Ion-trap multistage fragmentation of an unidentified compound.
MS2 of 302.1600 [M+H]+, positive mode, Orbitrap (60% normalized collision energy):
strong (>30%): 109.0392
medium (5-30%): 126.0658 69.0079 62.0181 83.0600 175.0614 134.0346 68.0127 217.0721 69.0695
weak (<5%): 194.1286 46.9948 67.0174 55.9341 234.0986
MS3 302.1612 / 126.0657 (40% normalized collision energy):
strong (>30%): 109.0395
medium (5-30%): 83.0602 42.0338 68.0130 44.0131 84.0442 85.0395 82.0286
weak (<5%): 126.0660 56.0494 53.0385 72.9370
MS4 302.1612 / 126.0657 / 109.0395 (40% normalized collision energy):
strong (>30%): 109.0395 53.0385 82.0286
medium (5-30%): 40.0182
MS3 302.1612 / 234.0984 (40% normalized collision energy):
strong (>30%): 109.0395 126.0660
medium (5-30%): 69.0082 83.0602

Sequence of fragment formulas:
C15H20N5O2+, minus C10H12N2O gives C5H8N3O+, minus H3N gives C5H5N2O+
C15H20N5O2+, minus C5H8 gives C10H12N5O2+
FORMULA	C15H19N5O2
SMILES	Cc1cc(=O)nc(-n2ncc(C(=O)NC3CCCC3)c2C)[nH]1
